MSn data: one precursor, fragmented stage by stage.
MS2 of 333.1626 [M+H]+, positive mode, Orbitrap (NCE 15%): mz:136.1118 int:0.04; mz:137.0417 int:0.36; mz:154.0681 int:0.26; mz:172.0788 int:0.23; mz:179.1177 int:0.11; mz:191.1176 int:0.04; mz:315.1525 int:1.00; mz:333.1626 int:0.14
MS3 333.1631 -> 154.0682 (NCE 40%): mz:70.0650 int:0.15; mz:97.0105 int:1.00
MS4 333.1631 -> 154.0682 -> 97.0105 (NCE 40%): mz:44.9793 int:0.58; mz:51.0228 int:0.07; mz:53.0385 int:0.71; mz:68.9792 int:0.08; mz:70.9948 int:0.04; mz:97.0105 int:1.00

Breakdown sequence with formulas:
C18H25N2O2S+ -(C10H13NO2)-> C8H12NS+ -(C3H7N)-> C5H5S+
Give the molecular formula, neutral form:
C18H24N2O2S
In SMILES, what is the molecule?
CC(O)(CNC(=O)NCCCc1ccccc1)Cc1ccsc1
Annotated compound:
3-{2-hydroxy-2-[(thiophen-3-yl)methyl]propyl}-1-(3-phenylpropyl)urea
